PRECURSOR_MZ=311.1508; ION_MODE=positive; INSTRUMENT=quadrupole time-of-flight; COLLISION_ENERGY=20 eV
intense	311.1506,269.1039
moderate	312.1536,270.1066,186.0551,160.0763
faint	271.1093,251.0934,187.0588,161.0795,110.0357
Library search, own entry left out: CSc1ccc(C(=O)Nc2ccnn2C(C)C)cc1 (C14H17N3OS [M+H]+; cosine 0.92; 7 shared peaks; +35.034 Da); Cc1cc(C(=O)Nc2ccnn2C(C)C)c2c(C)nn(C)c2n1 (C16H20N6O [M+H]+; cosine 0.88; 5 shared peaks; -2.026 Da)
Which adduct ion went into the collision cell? [M+H]+
MONOISOTOPIC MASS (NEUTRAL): 310.1430
Elemental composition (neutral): C17H18N4O2
Proposed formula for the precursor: C17H19N4O2+
Compute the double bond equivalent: 11
Canonical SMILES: Cc1nc(-c2ccco2)ccc1C(=O)Nc1ccnn1C(C)C
Record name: 6-(furan-2-yl)-2-methyl-N-[1-(propan-2-yl)-1H-pyrazol-5-yl]pyridine-3-carboxamide
